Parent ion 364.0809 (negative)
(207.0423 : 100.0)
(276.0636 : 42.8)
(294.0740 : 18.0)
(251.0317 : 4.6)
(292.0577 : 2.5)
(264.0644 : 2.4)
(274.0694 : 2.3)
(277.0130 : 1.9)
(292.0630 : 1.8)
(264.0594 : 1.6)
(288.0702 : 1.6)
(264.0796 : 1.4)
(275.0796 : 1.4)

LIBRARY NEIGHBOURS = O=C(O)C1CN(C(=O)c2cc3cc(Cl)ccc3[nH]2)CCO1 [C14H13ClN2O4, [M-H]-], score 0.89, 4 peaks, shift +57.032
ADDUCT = [M-H]-
NEUTRAL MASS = 365.0875
FORMULA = C18H14F3NO4
GROUPS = carboxylic acid, amide, benzene ring, morpholine, aryl fluoride
SMILES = O=C(O)C1CN(C(=O)c2ccc(-c3cc(F)c(F)c(F)c3)cc2)CCO1
NAME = 4-{3',4',5'-trifluoro-[1,1'-biphenyl]-4-carbonyl}morpholine-2-carboxylic acid
INSTRUMENT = Bruker timsTOF Pro 2
COLLISION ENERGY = 40 eV
CCS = 186.3
